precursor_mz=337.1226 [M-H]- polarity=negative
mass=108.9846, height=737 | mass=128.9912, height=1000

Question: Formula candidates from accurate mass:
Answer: C16H20ClFN4O (-3.2 ppm), C11H22F4N2O3S (+3.4 ppm), C13H23FN2O5S (-3.8 ppm), C12H18N8O2S (+7.5 ppm); 69 CHNOPSFCl formulas within 10 ppm
Question: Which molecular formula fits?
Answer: C16H20ClFN4O
Question: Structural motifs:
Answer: amide, tertiary amine, benzene ring, pyrazole, aryl fluoride, aryl chloride
Question: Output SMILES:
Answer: CCN(CC)CCn1cc(NC(=O)c2ccc(Cl)cc2F)cn1
Question: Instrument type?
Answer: Bruker timsTOF Pro 2
Question: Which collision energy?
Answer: 40 eV
Question: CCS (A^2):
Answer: 188.0
